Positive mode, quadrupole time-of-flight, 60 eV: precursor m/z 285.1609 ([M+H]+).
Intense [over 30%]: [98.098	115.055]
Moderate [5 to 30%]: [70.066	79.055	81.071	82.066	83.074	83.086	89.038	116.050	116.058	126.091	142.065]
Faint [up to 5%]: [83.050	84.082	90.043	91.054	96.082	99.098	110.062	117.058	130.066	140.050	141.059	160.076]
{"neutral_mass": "284.1525", "precursor_ion": "C17H21N2O2+", "fragments": "142.065 C10H8N+, 116.050 C8H6N+, 98.098 C6H12N+, 83.074 C5H9N+, 82.066 C5H8N+, 81.071 C6H9+, 79.055 C6H7+, 70.066 C4H8N+", "formula": "C17H20N2O2", "rdbe": "9", "groups": "carbamate, benzene ring, pyridine", "smiles": "Cc1ccc2cccc(OC(=O)N3CCCCCC3)c2n1"}
